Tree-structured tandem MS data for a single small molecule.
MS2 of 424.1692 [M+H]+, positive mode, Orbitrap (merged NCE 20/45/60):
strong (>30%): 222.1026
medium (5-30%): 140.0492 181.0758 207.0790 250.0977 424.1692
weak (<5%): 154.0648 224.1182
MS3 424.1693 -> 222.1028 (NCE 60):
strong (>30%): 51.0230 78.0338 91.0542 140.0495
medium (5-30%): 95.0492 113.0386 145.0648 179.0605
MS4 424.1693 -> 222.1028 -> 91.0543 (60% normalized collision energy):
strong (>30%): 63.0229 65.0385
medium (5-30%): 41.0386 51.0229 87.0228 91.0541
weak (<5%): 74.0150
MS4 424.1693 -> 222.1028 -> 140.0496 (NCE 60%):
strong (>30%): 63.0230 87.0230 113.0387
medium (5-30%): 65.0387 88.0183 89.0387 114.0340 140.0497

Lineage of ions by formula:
C21H20F2N7O+ -(C7H8F2N4O)-> C14H12N3+
- What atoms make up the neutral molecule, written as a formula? C21H19F2N7O
- What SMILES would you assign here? Cc1nn(C)c2nc(-c3ccccc3)cc(C(=O)N3CCn4c(nnc4C(F)F)C3)c12
